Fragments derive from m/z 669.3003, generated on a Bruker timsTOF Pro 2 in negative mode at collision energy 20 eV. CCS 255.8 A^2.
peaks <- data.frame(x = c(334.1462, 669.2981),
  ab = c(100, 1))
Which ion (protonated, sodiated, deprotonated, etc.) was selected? [2M-H]-. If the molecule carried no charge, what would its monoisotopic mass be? 335.1533. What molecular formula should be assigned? C18H22FNO4. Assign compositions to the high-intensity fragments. 334.1462 C18H21FNO4-.
